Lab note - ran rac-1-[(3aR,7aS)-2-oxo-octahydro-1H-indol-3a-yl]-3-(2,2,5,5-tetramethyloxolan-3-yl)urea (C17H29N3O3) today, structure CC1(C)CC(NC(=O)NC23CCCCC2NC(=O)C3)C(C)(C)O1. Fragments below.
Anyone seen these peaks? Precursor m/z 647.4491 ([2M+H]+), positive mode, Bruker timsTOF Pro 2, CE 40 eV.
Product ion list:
strong: 324.229 [C17H30N3O3+] 187.145 [C9H19N2O2+]
medium: 169.136 198.124 [C9H16N3O2+] 138.092 [C8H12NO+] 155.117 [C8H15N2O+]
weak: 109.102 [C8H13+] 144.138 [C8H18NO+]
